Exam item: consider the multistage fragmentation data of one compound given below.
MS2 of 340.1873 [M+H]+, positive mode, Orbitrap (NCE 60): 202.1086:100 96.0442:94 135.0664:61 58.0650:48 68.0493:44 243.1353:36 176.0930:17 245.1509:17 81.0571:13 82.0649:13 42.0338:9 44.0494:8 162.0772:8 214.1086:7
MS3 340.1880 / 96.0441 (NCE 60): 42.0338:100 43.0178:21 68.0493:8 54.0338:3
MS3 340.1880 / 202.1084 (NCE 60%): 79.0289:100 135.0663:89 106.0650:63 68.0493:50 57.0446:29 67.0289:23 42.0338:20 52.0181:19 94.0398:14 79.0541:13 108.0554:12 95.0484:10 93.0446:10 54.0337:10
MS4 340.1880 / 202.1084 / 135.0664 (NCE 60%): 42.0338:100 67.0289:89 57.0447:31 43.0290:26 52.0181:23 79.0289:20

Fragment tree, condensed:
C17H22N7O+, minus C12H16N6 gives C5H6NO+
C17H22N7O+, minus C7H10N2O gives C10H12N5+, minus C4H5N gives C6H7N4+
1. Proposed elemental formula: C17H21N7O
2. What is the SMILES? n12nc(N3CC4CN(Cc5cc(C)no5)CC4C3)ccc1nnc2C
